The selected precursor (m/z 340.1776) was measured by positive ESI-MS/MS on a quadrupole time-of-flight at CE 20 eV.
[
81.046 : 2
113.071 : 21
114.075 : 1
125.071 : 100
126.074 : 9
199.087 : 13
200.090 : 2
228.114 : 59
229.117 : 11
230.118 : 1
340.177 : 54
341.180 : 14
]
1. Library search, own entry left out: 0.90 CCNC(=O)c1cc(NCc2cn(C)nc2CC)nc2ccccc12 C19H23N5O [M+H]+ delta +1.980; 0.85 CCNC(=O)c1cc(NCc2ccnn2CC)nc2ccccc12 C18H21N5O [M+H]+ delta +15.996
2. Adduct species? [M+H]+
3. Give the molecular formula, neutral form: C18H21N5O2
4. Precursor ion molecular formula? C18H22N5O2+
5. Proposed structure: Cc1cc(C)n(-c2ccc(C(=O)NCc3cnn(CCO)c3)cc2)n1
6. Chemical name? 4-(3,5-dimethyl-1H-pyrazol-1-yl)-N-{[1-(2-hydroxyethyl)-1H-pyrazol-4-yl]methyl}benzamide
